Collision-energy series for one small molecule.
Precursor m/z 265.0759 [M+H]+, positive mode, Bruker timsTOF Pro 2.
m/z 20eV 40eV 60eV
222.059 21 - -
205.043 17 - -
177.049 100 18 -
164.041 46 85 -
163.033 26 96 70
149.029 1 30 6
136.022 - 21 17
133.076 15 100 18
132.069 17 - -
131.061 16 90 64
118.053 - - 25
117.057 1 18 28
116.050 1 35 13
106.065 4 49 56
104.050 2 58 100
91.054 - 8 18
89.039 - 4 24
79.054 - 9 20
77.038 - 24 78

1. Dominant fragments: 91.054 C7H7+, 89.039 C7H5+, 79.054 C6H7+, 77.038 C6H5+
2. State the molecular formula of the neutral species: C11H12N4O2S
3. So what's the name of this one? methyl 2-{[1-(2-methylphenyl)-1H-1,2,3,4-tetrazol-5-yl]sulfanyl}acetate
4. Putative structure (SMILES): COC(=O)CSc1nnnn1-c1ccccc1C
